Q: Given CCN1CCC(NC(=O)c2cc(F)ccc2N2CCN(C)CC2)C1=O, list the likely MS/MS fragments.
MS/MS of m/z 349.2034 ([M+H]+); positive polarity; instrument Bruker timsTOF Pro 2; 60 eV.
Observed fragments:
+++ [> 30 %]: 135.049 178.068 203.099 164.051 148.057 150.072 109.046 162.072
++ [5–30 %]: 86.061 150.036 95.030 133.046
